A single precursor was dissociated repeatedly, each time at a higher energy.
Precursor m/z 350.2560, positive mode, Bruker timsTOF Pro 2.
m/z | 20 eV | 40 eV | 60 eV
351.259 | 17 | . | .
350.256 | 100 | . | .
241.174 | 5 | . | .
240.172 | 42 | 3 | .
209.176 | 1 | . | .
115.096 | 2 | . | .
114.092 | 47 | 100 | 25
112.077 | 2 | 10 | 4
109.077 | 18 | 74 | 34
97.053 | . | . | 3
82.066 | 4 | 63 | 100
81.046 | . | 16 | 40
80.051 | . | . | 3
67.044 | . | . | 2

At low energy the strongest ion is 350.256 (C18H32N5O2+), but at high energy 82.066 (C5H8N+) outgrows it.
ADDUCT	[M+H]+
FRAGMENTS	240.172 C12H22N3O2+, 114.092 C6H12NO+, 112.077 C6H10NO+, 109.077 C6H9N2+, 82.066 C5H8N+, 81.046 C4H5N2+
FORMULA	C18H31N5O2
SMILES	CCn1cc(CN2CCCN(C(=O)C3CC(OC)CN3C)CC2)cn1
